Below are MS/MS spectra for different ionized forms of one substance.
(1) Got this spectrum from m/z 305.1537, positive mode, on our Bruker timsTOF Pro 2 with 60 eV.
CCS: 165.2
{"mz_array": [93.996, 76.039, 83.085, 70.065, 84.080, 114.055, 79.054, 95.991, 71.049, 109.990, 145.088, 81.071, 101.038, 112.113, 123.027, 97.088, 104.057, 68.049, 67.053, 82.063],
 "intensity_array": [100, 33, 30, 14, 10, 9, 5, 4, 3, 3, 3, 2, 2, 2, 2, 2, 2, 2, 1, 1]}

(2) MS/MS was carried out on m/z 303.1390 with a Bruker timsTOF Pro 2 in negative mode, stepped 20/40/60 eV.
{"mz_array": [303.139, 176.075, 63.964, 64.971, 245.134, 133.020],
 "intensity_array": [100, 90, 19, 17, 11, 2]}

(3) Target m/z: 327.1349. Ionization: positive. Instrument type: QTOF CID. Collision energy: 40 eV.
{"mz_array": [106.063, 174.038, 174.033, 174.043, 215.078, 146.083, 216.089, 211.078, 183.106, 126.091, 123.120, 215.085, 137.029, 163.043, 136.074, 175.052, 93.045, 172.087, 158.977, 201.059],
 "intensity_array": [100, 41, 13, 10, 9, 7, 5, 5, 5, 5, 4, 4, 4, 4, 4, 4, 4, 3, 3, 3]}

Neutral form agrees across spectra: 304.1464 from 305.1537 as [M+H]+, 304.1463 from 303.1390 as [M-H]-, 304.1457 from 327.1349 as [M+Na]+.
1. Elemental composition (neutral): C13H24N2O4S
2. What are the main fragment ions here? from the [M-H]- precursor, 245.134 C11H21N2O2S-, 176.075 C7H14NO2S-, 64.971 HO2S-, 63.964 O2S-
3. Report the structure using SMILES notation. CN(C1CCCCC1)S(=O)(=O)N(CC(=O)O)CC1CC1
